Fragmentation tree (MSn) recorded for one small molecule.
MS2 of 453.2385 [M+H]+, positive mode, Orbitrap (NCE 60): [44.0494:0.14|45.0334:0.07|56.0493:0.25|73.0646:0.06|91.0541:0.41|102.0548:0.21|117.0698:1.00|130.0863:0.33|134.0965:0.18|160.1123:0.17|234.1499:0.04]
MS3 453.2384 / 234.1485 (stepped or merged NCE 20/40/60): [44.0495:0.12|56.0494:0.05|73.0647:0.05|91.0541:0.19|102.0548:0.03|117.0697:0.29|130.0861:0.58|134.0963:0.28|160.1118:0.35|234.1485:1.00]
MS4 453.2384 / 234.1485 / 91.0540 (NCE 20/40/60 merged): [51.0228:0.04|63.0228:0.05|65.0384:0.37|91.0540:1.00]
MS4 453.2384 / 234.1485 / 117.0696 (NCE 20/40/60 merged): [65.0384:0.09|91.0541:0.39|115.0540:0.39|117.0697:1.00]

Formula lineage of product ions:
C26H33N2O5+, minus C12H13NO3 gives C14H20NO2+, minus C7H13NO2 gives C7H7+
C26H33N2O5+, minus C12H13NO3 gives C14H20NO2+, minus C5H11NO2 gives C9H9+
{"formula": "C26H32N2O5", "name": "Delapril", "smiles": "CCOC(=O)C(CCc1ccccc1)NC(C)C(=O)N(CC(=O)O)C1Cc2ccccc2C1"}
